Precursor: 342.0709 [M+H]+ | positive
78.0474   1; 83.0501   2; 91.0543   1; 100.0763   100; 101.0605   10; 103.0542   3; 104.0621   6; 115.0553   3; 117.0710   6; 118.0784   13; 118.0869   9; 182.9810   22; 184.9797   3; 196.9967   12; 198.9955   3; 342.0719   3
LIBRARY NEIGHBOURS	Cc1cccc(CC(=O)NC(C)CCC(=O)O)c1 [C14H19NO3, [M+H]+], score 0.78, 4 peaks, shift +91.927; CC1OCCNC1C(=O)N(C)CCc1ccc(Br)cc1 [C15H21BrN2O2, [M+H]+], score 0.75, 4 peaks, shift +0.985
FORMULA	C15H20BrNO3
PRECURSOR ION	C15H21BrNO3+
GROUPS	carboxylic acid, amide, benzene ring, aryl bromide
SMILES	Cc1cc(CCC(=O)NC(C)CCC(=O)O)ccc1Br
INSTRUMENT	Bruker timsTOF Pro 2
COLLISION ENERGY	20/40/60 eV combined
CCS	169.5
